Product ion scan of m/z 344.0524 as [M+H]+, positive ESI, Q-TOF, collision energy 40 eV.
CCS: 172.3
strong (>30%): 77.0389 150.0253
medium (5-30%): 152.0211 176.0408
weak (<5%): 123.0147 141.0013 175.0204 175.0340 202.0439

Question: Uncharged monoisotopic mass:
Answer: 343.0449
Question: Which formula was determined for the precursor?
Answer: C16H14N3O2S2+
Question: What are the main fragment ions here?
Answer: 202.0439 C10H8N3S+, 176.0408 C9H8N2S+, 150.0253 C7H6N2S+, 141.0013 C6H5O2S+, 77.0389 C6H5+
Question: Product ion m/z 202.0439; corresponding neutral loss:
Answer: C6H6O2S
Question: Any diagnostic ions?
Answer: 77.0389 = phenyl
Question: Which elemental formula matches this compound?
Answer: C16H13N3O2S2
Question: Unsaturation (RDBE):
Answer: 12
Question: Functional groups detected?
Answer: aniline nitrogen; nitrile; sulfonamide; benzene ring; thiazole
Question: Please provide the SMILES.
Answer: N#CCCN(c1nc2ccccc2s1)S(=O)(=O)c1ccccc1
